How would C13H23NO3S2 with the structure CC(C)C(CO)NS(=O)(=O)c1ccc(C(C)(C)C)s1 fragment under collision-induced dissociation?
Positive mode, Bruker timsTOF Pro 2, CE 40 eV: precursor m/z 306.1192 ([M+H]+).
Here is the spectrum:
+++ (30-100%)	105.070 127.058 [C7H11S+] 203.020 [C8H11O2S2+]
++ (5-30%)	91.055 93.070 106.078 111.027 125.042 [C7H9S+]
CCS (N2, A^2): 170.7
